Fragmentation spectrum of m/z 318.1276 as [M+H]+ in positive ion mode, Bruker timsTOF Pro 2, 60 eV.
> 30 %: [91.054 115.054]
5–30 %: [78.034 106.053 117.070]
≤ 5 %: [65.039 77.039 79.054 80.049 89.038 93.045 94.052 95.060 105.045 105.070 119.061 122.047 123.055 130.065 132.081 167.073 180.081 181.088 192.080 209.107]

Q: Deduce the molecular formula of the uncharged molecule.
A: C16H19N3O2S
Q: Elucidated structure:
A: CN(C)S(=O)(=O)c1ccc(NCC2Cc3ccccc32)nc1
